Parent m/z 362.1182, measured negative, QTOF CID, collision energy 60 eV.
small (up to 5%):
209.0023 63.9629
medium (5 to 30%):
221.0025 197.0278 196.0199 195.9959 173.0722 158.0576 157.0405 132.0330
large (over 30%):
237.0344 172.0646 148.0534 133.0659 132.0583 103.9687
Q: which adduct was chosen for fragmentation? [M-H]-. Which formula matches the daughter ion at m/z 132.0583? C7H6N3-. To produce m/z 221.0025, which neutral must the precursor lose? C8H15NO. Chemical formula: C17H21N3O4S. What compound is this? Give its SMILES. CC1Cc2cc(S(=O)(=O)Nc3nnc(CC4CCCC4)o3)ccc2O1. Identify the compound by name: N-[5-(cyclopentylmethyl)-1,3,4-oxadiazol-2-yl]-2-methyl-2,3-dihydro-1-benzofuran-5-sulfonamide.
